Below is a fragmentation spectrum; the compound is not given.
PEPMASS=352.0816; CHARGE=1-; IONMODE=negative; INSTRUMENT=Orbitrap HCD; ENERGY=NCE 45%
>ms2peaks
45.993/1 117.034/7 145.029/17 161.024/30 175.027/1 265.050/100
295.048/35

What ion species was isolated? [M-H]-. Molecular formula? C19H15NO6. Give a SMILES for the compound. CC(=O)CC(c1ccc([N+](=O)[O-])cc1)c1c(O)c2ccccc2oc1=O. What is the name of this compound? Acenocoumarol.
